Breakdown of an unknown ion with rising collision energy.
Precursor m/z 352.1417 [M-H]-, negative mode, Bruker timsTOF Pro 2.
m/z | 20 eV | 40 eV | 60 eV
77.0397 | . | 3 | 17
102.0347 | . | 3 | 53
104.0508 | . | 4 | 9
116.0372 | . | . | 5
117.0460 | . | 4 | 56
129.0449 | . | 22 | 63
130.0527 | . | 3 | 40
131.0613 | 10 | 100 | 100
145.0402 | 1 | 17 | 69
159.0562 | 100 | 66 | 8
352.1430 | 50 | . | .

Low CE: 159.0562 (C9H7N2O-) most intense. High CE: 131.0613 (C8H7N2-) most intense.
1. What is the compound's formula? C18H19N5O3
2. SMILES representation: Cn1nccc1C1OCCC1NC(=O)Cn1c(=O)cnc2ccccc21
